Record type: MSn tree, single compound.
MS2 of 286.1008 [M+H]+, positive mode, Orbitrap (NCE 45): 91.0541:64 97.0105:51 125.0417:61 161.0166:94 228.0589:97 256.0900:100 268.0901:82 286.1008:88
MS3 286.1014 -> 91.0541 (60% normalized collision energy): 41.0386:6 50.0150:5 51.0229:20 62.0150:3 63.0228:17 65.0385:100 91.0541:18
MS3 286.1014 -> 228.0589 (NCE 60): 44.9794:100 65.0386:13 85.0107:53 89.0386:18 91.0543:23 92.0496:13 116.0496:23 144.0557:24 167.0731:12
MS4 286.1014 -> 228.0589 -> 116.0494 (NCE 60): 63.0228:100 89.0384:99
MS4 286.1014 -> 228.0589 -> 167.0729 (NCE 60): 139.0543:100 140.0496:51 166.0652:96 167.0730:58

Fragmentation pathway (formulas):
C15H16N3OS+ -(C3H6O)-> C12H10N3S+
Question: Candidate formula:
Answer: C15H15N3OS
Question: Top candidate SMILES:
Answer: c1ccc2c(-c3nc(C4CCOCC4)cs3)n[nH]c2c1
